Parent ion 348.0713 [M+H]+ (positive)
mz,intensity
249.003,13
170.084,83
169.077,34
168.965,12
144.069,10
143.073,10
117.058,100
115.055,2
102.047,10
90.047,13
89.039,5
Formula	C16H18BrN3O
Smiles	C=CCCC(=O)NC(C)c1nc(-c2ccc(Br)cc2)c[nH]1
Instrument	Bruker timsTOF Pro 2
Collision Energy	60 eV
Ccs	179.7
